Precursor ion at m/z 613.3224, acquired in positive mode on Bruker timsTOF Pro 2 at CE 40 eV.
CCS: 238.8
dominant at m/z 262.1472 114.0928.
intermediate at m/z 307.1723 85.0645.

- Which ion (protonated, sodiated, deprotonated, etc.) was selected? [2M+H]+
- MolecularFormula: C16H22N2O4
- Groups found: amide; methoxy; benzene ring; pyrrolidine
- Give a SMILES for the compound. COCC1(C(N)=O)CCCN1C(=O)Cc1cccc(OC)c1
